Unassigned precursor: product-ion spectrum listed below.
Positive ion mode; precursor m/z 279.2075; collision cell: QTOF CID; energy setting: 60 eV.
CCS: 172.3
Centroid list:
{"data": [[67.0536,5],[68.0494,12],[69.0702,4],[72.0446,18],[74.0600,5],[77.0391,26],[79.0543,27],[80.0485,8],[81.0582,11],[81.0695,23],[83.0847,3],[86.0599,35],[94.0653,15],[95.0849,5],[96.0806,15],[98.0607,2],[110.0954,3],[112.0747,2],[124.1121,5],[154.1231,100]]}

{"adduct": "[M+H]+", "formula": "C16H26N2O2", "smiles": "C1CCC2OCCN(Cc3ncc(C(C)(C)C)o3)C2C1"}
